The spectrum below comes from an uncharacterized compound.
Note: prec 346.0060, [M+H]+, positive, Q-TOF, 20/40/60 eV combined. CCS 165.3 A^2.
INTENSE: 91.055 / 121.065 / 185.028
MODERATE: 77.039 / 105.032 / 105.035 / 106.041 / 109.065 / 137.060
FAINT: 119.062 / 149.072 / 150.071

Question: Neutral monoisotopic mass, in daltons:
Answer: 344.9993
Question: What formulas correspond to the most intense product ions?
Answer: 185.028 C8H9O3S+, 121.065 C8H9O+, 109.065 C7H9O+, 105.032 C7H5O+, 91.055 C7H7+, 77.039 C6H5+
Question: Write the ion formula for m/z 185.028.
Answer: C8H9O3S+
Question: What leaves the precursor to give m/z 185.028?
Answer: C6H5Cl2N
Question: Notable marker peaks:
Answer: 77.039 = phenyl
Question: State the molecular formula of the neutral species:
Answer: C14H13Cl2NO3S
Question: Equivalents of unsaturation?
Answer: 8
Question: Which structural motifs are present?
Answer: methoxy; aniline nitrogen; sulfonamide; benzene ring; aryl chloride
Question: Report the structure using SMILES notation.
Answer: COc1ccc(S(=O)(=O)Nc2cccc(Cl)c2Cl)cc1C
